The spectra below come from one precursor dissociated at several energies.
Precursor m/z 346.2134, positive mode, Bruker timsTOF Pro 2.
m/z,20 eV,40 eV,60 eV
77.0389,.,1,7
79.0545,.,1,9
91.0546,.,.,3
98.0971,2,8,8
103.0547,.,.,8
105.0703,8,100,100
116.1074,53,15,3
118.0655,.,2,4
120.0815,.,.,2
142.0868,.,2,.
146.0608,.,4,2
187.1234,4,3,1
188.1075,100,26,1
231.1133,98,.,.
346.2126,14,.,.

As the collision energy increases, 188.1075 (C12H14NO+) gives way to 105.0703 (C8H9+) as the dominant ion.
Question: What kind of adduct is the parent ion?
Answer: [M+H]+
Question: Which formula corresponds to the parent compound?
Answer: C19H27N3O3
Question: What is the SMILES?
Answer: CC1CN(C(=O)NCc2ccccc2CN2CCCC2=O)CC(C)O1
Question: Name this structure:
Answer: 2,6-dimethyl-N-({2-[(2-oxopyrrolidin-1-yl)methyl]phenyl}methyl)morpholine-4-carboxamide
